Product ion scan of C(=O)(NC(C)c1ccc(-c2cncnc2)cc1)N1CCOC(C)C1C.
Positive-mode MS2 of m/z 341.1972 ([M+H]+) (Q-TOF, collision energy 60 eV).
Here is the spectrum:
small peaks (below 5%): [70.028 [C3H4NO+]	141.059	154.062	154.067 [C11H8N+]	155.072	181.076 [C12H9N2+]	226.103]
mid-size peaks (5-30%): [98.097 [C6H12N+]	115.054	116.106 [C6H14NO+]]
big peaks (above 30% of base peak): [127.054	128.062	129.070	156.077	168.069 [C11H8N2+]	183.093 [C12H11N2+]]
Ion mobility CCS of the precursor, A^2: 192.1
